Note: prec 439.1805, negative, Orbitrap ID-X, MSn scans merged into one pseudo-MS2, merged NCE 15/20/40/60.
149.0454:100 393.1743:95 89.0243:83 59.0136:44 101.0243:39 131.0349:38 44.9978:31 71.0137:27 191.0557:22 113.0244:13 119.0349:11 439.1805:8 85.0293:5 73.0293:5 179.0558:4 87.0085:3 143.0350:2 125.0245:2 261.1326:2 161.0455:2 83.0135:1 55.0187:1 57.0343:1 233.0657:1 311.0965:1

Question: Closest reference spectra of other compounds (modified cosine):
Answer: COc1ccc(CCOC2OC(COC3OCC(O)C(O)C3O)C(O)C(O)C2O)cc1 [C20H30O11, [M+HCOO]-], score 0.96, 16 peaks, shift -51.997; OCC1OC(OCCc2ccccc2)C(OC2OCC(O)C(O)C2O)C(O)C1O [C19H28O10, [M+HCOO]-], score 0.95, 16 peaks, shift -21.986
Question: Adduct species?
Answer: [M+HCOO]-
Question: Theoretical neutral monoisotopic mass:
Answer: 394.1839
Question: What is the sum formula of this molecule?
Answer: C17H30O10
Question: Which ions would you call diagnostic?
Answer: 113.0244 = hexuronic-acid or hexose ring fragment, 59.0136 = acetate or sugar cross-ring ion
Question: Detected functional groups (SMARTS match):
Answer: alcohol, glycoside
Question: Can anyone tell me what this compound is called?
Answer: (Z)-3-Hexenylvicianoside
Question: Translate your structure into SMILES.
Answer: CCC=CCCOC1OC(COC2OCC(O)C(O)C2O)C(O)C(O)C1O
